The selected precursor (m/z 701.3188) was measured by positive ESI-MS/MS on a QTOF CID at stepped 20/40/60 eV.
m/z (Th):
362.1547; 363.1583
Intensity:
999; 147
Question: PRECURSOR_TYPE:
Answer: [2M+Na]+
Question: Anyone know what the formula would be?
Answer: C18H23F2NO3
